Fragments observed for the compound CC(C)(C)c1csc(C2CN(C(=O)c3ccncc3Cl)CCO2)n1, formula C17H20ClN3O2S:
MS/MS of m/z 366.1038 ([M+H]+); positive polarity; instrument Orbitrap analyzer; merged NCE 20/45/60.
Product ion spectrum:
strong (>30%): 366.1034 [C17H21ClN3O2S+] 139.9896 [C6H3ClNO+] 139.0056 [C6H4ClN2+] 184.0792 [C9H14NOS+] 295.0668 195.0950 [C10H15N2S+] 267.0719 111.9946 [C5H3ClN+]
medium (5-30%): 183.0320 [C8H8ClN2O+] 45.0334 [C2H5O+] 155.0761 [C8H13NS+] 232.1031
